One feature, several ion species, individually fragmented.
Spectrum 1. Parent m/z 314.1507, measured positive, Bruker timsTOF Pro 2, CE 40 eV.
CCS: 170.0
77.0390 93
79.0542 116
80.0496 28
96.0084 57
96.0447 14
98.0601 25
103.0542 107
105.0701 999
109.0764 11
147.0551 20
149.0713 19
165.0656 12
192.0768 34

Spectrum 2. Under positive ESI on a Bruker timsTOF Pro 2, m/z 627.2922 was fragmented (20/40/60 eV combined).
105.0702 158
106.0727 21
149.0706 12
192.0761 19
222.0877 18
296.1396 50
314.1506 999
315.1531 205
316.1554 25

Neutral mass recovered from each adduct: 313.1434 from 314.1507 as [M+H]+, 313.1425 from 627.2922 as [2M+H]+.
{"formula": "C17H19N3O3", "fragments": "from the [M+H]+ precursor, 105.0701 C8H9+; 103.0542 C8H7+; 96.0084 C4H2NO2+; 79.0542 C6H7+; 77.0390 C6H5+", "smiles": "O=C(NCC1CC(=O)N(CCc2ccccc2)C1)c1ccon1"}
